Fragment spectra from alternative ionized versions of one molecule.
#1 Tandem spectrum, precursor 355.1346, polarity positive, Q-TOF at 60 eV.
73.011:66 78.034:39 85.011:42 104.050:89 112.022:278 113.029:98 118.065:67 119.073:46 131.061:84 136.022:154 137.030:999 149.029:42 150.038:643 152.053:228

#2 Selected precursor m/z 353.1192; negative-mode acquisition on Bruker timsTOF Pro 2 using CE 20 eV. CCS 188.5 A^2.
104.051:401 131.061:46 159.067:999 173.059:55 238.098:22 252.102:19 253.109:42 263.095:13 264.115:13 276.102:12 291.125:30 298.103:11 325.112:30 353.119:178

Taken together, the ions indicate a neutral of 354.1273 from 355.1346 as [M+H]+; 354.1265 from 353.1192 as [M-H]-.
{"formula": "C17H18N6OS", "fragments": "from the [M+H]+ precursor, 152.053 C8H10NS+; 150.038 C8H8NS+; 137.030 C7H7NS+; 136.022 C7H6NS+; 112.022 C5H6NS+", "smiles": "Cc1cnc(C(NC(=O)Cc2ccc(-n3cnnn3)cc2)C2CC2)s1"}
